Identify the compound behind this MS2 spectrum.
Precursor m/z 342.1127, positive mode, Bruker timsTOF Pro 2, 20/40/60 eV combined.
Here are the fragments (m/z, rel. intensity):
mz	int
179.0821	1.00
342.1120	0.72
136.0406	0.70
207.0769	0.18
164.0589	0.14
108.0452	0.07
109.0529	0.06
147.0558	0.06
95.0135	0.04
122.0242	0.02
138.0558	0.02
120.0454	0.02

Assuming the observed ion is [M+H]+, M is 342.1127 - 1.0073 = 341.1054 Da.
75 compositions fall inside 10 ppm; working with C14H19N3O5S (+2.6 ppm; RDBE 7).
Working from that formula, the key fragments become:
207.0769 C10H11N2O3+, loss of C4H9NO2S
179.0821 C9H11N2O2+, loss of C5H9NO3S
164.0589 C8H8N2O2+, loss of C6H12NO3S
147.0558 C8H7N2O+, loss of C6H13NO4S
136.0406 C7H6NO2+, loss of C7H14N2O3S
109.0529 C6H7NO+, loss of C8H13N2O4S
108.0452 C6H6NO+, loss of C8H14N2O4S
Fragment-to-structure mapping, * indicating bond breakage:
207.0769 *C(=O)C(C)NC(=O)c1ccc(OC)nc1
179.0821 *C(C)NC(=O)c1ccc(OC)nc1
147.0558 *c1ccc(C(=O)NC(*)C)cn1
136.0406 *C(=O)c1ccc(OC)nc1
So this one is N-[1-(1,1-dioxo-1lambda6-thiomorpholin-4-yl)-1-oxopropan-2-yl]-6-methoxypyridine-3-carboxamide, C14H19N3O5S, with SMILES O=S1(=O)CCN(C(=O)C(C)NC(=O)c2ccc(OC)nc2)CC1.
FYI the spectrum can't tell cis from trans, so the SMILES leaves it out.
